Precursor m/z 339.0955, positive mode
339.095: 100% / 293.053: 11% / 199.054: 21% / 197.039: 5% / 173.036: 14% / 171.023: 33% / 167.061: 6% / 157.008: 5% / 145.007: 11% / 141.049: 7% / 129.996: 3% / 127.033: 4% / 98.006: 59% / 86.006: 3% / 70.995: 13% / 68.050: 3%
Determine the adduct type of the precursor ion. [M+H]+
Determine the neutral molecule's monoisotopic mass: 338.0871
Formula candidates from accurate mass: C14H18N4O2S2 (+3.3 ppm), C11H16F2N4O4S (+6.5 ppm), C14H21ClFO4P (+9.5 ppm); 100 CHNOPSFCl formulas within 10 ppm
Empirical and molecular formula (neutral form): C14H18N4O2S2
What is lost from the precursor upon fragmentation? C2H6O (ethanol) to 293.053
Contained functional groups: ester, tertiary amine, piperazine, thiazole
Putative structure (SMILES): CCOC(=O)c1cnc(N2CCN(Cc3cscn3)CC2)s1
Which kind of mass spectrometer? Bruker timsTOF Pro 2
Energy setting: 20/40/60 eV combined
CCS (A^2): 183.7
